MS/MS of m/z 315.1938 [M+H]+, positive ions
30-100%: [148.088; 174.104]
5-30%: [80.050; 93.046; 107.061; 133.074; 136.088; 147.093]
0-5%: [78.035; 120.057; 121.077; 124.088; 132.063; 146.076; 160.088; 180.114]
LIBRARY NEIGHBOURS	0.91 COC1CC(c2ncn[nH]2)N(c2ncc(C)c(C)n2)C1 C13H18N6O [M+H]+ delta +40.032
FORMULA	C16H22N6O
RDBE	9
GROUPS	methoxy, pyrrolidine, pyrimidine
SMILES	COC1CC(c2nc(C3CC3)n[nH]2)N(c2ncc(C)c(C)n2)C1
INSTRUMENT	Bruker timsTOF Pro 2
COLLISION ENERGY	60 eV
CCS	175.8
